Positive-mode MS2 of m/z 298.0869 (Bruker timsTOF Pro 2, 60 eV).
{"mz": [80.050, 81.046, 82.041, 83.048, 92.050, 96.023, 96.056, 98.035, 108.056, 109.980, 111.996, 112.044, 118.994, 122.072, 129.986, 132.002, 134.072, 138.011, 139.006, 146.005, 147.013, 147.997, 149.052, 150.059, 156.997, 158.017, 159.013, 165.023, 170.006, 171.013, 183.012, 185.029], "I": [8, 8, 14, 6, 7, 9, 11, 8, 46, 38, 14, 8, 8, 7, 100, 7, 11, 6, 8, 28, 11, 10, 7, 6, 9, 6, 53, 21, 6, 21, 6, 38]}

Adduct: [M+H]+
Candidate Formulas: C14H17Cl2N3 (-1.1 ppm), C12H13ClFN5O (+1.2 ppm), C12H21ClFNS2 (+2.8 ppm), C9H11N7O5 (-8.6 ppm), C17H15NO2S (-9.2 ppm); 43 CHNOPSFCl formulas within 10 ppm
Formula: C12H13ClFN5O
Fragments: 185.029 C8H7ClFN2+, 159.013 C6H5ClFN2+, 129.986 C5H2ClFN+
Smiles: Fc1cc(Cl)cnc1NCC1CCC(c2ncn[nH]2)O1
